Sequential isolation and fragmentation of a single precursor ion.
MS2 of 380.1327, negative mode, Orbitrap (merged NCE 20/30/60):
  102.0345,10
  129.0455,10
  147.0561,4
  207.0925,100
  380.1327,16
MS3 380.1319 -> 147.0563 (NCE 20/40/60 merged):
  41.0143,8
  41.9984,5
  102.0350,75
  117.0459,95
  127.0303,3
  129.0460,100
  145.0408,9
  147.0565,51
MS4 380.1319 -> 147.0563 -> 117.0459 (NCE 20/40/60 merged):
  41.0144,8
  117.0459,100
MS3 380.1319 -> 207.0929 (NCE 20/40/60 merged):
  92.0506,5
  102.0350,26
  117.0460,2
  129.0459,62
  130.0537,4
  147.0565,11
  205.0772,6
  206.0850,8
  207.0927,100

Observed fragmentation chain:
C20H16F2N5O- -(C6H5F2N3O)-> C14H11N2-
{"adduct": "[M-H]-", "formula": "C20H17F2N5O", "smiles": "Cn1ncc(NC(=O)C(c2ccccc2)n2cnc3ccccc32)c1C(F)F"}
